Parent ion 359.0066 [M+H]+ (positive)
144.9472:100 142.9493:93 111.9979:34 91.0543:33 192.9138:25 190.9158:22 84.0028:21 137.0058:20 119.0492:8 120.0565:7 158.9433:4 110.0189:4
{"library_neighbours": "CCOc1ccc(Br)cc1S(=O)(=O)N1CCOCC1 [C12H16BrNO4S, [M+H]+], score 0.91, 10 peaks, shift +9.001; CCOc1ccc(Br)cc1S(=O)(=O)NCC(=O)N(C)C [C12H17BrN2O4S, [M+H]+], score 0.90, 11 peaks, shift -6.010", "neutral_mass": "357.9987", "formula": "C13H15BrN2O3S", "fragments": "190.9158 C5H4BrOS+; 142.9493 C5H4Br+; 91.0543 C7H7+", "smiles": "CCOc1ccc(Br)cc1S(=O)(=O)n1nc(C)cc1C", "instrument": "Bruker timsTOF Pro 2", "collision_energy": "60 eV", "ccs": "165.3"}
